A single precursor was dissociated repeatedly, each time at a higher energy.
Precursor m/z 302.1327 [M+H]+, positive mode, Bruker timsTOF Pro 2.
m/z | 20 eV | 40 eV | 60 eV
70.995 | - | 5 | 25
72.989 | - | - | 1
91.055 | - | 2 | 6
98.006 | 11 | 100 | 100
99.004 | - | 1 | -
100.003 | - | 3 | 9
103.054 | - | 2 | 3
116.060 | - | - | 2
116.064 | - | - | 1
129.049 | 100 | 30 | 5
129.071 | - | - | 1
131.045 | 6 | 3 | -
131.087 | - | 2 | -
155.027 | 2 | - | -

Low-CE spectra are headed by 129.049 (C5H9N2S+); high-CE spectra are headed by 98.006 (C4H4NS+).
{"fragments": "129.049 C5H9N2S+, 98.006 C4H4NS+", "formula": "C16H19N3OS", "smiles": "CN(Cc1cscn1)C(=O)NCC1(c2ccccc2)CC1"}
